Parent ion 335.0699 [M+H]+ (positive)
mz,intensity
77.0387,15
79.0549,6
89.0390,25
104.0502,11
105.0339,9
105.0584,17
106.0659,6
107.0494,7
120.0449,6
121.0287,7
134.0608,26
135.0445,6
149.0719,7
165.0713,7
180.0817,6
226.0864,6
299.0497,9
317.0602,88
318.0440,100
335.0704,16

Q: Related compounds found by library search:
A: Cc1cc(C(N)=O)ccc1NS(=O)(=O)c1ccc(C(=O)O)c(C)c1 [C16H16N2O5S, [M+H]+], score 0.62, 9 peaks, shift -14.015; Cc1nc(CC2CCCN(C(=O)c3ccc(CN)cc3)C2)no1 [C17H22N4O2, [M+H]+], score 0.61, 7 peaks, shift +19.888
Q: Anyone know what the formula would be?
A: C15H14N2O5S
Q: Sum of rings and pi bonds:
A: 10
Q: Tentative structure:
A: NC(=O)c1cccc(CNS(=O)(=O)c2ccc(C(=O)O)cc2)c1
Q: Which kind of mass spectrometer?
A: Bruker timsTOF Pro 2
Q: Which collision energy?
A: 20/40/60 eV combined
Q: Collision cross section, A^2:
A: 170.5
